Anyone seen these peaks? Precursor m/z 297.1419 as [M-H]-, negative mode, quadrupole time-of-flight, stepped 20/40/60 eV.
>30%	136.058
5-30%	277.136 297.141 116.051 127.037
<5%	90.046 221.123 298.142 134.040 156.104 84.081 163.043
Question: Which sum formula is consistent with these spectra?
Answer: C15H20F2N2O2
Question: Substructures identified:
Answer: urea; benzene ring
Question: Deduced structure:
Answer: CC1(C)OCCC1NC(=O)NCc1ccc(C(F)F)cc1
